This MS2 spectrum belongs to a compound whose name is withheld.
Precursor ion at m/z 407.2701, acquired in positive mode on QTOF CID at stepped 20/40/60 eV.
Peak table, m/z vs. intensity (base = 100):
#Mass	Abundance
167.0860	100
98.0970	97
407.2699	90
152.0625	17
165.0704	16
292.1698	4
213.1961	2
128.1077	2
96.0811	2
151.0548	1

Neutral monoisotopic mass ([M+H]+): 407.2701 - 1.0073 = 406.2628 Da
Of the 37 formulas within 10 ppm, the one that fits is C26H34N2O2 (+2.0 ppm, RDBE 11).
Identify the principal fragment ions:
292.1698 C20H22NO+, loss of C6H13NO
167.0860 C13H11+, loss of C13H24N2O2
165.0704 C13H9+, loss of C13H26N2O2
98.0970 C6H12N+, loss of C20H23NO2
On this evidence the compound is 1-{4-[(2,6-dimethylmorpholin-4-yl)methyl]piperidin-1-yl}-2,2-diphenylethan-1-one (C26H34N2O2), SMILES CC1CN(CC2CCN(C(=O)C(c3ccccc3)c3ccccc3)CC2)CC(C)O1.
